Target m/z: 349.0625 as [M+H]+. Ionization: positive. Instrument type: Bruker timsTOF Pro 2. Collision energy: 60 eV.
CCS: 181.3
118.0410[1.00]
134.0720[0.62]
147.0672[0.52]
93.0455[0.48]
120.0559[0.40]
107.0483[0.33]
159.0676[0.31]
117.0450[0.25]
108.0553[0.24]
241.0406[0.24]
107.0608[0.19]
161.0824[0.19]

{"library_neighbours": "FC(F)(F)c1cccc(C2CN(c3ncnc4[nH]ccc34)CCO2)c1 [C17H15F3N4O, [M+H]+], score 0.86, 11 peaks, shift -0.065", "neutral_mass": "348.0545", "formula": "C16H14Cl2N4O", "groups": "benzene ring; morpholine; pyrimidine; aryl chloride", "smiles": "Clc1ccc(C2CN(c3ncnc4[nH]ccc34)CCO2)cc1Cl"}
